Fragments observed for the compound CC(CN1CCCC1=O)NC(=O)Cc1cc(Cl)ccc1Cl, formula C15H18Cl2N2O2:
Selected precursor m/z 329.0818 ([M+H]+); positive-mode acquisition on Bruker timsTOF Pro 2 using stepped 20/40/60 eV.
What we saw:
69.034=6
125.108=33
126.092=100
143.118=22
158.977=22
329.082=14
CCS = 174.5
